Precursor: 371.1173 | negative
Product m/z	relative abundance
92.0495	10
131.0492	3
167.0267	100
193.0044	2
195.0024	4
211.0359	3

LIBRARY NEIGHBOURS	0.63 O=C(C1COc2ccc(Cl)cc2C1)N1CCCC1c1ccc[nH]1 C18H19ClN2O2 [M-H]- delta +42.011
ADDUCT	[M-H]-
NEUTRAL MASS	372.1241
CANDIDATE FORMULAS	C20H21ClN2O3 (+1.4 ppm), C12H22ClF5N2O3 (+1.8 ppm), C18H17FN4O4 (+3.2 ppm), C13H26ClN2O6P (+7.7 ppm), C14H19F2N6O2P (-7.9 ppm); 113 CHNOPSFCl formulas within 10 ppm
FORMULA	C20H21ClN2O3
SMILES	CCNC(=O)c1ccc(CNC(=O)Cc2cc(Cl)cc3c2OCC3)cc1
NAME	4-{[2-(5-chloro-2,3-dihydro-1-benzofuran-7-yl)acetamido]methyl}-N-ethylbenzamide
INSTRUMENT	Bruker timsTOF Pro 2
COLLISION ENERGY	60 eV
CCS	184.3
